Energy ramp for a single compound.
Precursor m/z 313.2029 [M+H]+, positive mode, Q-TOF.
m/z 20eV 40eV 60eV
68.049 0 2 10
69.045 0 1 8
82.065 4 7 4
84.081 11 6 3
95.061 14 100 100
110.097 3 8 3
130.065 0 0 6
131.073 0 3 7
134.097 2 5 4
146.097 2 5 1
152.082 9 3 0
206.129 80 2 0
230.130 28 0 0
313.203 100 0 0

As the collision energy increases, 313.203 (C18H25N4O+) gives way to 95.061 (C5H7N2+) as the dominant ion.
Formula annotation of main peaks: 206.129 C11H16N3O+, 95.061 C5H7N2+, 84.081 C5H10N+. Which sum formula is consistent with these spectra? C18H24N4O. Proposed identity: 1-{4-[(3-methylphenyl)amino]piperidin-1-yl}-2-(1H-pyrazol-1-yl)propan-1-one. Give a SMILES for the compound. Cc1cccc(NC2CCN(C(=O)C(C)n3cccn3)CC2)c1.
